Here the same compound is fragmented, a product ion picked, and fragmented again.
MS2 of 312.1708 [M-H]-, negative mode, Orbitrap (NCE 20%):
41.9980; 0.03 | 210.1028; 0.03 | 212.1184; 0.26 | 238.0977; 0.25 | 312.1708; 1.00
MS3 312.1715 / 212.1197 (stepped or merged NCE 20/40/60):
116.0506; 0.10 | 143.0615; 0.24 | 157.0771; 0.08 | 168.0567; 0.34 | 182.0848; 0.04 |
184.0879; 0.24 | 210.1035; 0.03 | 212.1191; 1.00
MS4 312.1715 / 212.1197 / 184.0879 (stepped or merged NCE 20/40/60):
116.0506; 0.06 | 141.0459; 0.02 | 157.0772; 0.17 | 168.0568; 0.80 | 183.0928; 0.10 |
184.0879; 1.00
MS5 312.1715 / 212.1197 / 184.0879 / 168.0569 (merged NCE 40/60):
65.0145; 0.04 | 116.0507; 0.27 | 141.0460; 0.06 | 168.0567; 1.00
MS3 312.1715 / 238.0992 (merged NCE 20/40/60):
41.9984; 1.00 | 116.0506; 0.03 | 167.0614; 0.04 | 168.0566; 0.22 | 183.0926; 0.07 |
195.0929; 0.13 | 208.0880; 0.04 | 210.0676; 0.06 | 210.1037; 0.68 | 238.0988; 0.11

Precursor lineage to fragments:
C18H22N3O2-, minus C5H8O2 gives C13H14N3-, minus C2H4 gives C11H10N3-, minus CH4 gives C10H6N3-
C18H22N3O2-, minus C4H10O gives C14H12N3O-
formula	C18H23N3O2
smiles	CC(C)(C)OC(=O)N1CCCC1c1ncc(-c2ccccc2)[nH]1
